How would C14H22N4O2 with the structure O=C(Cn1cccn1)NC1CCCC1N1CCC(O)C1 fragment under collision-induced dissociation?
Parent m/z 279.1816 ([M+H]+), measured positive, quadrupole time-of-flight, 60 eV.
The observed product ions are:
mz = [67.0547, 81.0451, 84.0820, 96.0810, 126.0658, 136.1128, 154.1243]
relInt = [3, 100, 22, 9, 2, 4, 4]
ann = ["C5H7+", "C4H5N2+", "C5H10N+", "C6H10N+", "C5H8N3O+", "C9H14N+", "C9H16NO+"]
Ion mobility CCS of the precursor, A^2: 163.2
